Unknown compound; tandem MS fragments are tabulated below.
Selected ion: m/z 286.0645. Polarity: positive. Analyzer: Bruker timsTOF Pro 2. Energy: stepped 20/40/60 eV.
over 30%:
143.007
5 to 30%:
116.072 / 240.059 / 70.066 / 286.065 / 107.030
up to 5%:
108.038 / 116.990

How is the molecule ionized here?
[M+H]+
Formula:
C13H13ClFNO3
Chemical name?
(2R)-1-[2-(2-chloro-6-fluorophenyl)acetyl]pyrrolidine-2-carboxylic acid
Inferred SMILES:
O=C(O)C1CCCN1C(=O)Cc1c(F)cccc1Cl
